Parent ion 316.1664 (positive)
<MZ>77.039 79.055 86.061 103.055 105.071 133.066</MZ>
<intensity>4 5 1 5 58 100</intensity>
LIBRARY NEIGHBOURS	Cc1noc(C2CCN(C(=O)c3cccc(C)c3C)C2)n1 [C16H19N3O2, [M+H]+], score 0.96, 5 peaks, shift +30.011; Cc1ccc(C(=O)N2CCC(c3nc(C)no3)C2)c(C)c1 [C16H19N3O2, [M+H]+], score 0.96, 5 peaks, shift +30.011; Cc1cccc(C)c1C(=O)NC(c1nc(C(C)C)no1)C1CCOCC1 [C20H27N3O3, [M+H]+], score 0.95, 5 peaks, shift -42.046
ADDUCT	[M+H]+
CANDIDATE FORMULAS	C14H22FN3O4 (-1.0 ppm), C8H23FN7O3P (+2.3 ppm), C14H28ClF2NS (-2.5 ppm), C17H21N3O3 (+2.6 ppm), C16H26ClNO3 (-3.2 ppm); 33 CHNOPSFCl formulas within 10 ppm
FORMULA	C17H21N3O3
FRAGMENTS	133.066 C9H9O+, 105.071 C8H9+, 103.055 C8H7+
SMILES	Cc1cc(C)cc(C(=O)NCC(=O)N(C)c2c(C)noc2C)c1
INSTRUMENT	Bruker timsTOF Pro 2
COLLISION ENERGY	40 eV
CCS	180.7
